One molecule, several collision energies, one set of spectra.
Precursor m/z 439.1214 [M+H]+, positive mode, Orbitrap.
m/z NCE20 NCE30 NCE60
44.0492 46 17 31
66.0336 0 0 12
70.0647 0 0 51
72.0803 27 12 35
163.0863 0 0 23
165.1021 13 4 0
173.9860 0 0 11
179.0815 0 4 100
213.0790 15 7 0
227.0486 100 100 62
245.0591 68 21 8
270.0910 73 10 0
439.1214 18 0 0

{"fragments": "270.0910 C11H16N3O3S+, 227.0486 C9H11N2O3S+, 213.0790 C10H14ClN2O+, 165.1021 C9H13N2O+, 163.0863 C9H11N2O+, 72.0803 C4H10N+, 70.0647 C4H8N+, 66.0336 C4H4N+", "formula": "C19H23ClN4O4S", "smiles": "Cc1ccc(Cl)cc1NC(=O)CN(C)S(=O)(=O)c1c[nH]c(C(=O)N2CCCC2)c1", "name": "N-(5-CHLORO-2-METHYLPHENYL)-2-[N-METHYL5-(PYRROLIDINE-1-CARBONYL)-1H-PYRROLE-3-SULFONAMIDO]ACETAMIDE"}
